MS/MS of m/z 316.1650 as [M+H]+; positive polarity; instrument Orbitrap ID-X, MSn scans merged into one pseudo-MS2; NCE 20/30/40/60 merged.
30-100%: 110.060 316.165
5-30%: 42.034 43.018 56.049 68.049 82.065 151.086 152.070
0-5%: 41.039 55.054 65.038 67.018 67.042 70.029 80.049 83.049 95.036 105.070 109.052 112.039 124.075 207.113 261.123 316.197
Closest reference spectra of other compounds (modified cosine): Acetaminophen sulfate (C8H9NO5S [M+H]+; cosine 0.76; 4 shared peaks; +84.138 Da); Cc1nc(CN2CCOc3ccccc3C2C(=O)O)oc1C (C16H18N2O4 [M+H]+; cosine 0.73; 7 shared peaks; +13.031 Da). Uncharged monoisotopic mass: 315.1583. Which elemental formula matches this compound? C17H21N3O3. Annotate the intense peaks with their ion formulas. 152.070 C8H10NO2+, 151.086 C8H11N2O+, 110.060 C6H8NO+, 82.065 C5H8N+, 68.049 C4H6N+, 56.049 C3H6N+, 43.018 C2H3O+, 42.034 C2H4N+. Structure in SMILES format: Cc1cc(OC2CN(C(=O)CCc3c(C)noc3C)C2)ccn1.
